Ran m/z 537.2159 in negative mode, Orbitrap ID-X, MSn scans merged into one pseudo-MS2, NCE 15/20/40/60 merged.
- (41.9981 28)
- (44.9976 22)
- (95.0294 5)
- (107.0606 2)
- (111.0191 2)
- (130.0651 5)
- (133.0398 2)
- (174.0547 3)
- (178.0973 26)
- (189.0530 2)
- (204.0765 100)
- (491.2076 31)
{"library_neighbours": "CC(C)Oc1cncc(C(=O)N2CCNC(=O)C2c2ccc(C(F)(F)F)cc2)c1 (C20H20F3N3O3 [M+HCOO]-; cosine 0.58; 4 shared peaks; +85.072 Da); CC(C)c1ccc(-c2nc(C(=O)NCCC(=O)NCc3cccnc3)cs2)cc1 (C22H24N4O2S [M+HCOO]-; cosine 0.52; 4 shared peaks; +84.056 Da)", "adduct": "[M+HCOO]-", "candidate_formulas": "C14H37ClN10O3S2 (-0.6 ppm), C27H29FN4O4 (+0.8 ppm), C21H33N8O2PS (-1.6 ppm), C19H42ClN2O6PS (-2.6 ppm), C18H34FN8O3PS (-3.9 ppm); 133 CHNOPSFCl formulas within 5 ppm", "formula": "C27H29FN4O4", "diagnostic_ions": "41.9981 = cyanate", "smiles": "COc1cc2c(cc1OC)C(c1ccc(F)cc1)N(C(=O)NC(C)C(=O)NCc1ccccn1)CC2"}
